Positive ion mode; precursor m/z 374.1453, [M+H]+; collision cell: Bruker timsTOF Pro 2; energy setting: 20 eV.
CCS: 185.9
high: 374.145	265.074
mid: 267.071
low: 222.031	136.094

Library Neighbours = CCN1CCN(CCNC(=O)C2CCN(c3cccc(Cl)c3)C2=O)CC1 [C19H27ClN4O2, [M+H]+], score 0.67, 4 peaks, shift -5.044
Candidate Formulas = C18H26ClFNO2P (+1.7 ppm), C17H22ClF2N3O2 (+3.1 ppm), C22H25Cl2N (+4.3 ppm), C23H20ClN3 (+9.2 ppm); 86 CHNOPSFCl formulas within 10 ppm
Formula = C17H22ClF2N3O2
Groups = amide; lactam; tertiary amine; benzene ring; aryl chloride
Name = 2-chloro-N-{2-[(2,2-difluoroethyl)(ethyl)amino]ethyl}-5-(2-oxopyrrolidin-1-yl)benzamide
Smiles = c1(C(=O)NCCN(CC)CC(F)F)cc(N2CCCC2=O)ccc1Cl
